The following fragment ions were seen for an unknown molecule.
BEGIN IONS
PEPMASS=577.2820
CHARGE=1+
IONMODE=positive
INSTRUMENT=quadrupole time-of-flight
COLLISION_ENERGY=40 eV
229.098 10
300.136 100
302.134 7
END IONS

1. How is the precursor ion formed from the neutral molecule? [2M+Na]+
2. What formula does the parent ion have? C22H46N6NaO6S2+
3. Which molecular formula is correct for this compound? C11H23N3O3S
4. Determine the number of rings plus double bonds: 2
5. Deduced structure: CCNC(=O)N1CCCCC1CCNS(C)(=O)=O
